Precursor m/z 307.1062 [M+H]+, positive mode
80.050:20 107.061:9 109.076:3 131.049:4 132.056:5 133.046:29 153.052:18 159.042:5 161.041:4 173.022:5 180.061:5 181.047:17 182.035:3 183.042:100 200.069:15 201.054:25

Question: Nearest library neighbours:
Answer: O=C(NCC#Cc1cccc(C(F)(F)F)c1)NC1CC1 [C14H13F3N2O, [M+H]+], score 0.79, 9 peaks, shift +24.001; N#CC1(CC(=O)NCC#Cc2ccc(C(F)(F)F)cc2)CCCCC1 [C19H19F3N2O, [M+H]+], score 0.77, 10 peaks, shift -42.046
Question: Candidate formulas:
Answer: C8H15ClF4N6 (+2.1 ppm), C16H13F3N2O (+3.0 ppm), C11H14N8OS (-7.2 ppm), C15H15FN2O4 (-8.7 ppm); 50 CHNOPSFCl formulas within 10 ppm
Question: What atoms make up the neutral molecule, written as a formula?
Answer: C16H13F3N2O
Question: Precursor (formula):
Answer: C16H14F3N2O+
Question: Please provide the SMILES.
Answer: N(CC#Cc1ccc(C(F)(F)F)cc1)C(=O)CC1(C#N)CC1
Question: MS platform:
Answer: Bruker timsTOF Pro 2
Question: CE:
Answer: 40 eV
Question: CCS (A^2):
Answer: 173.6
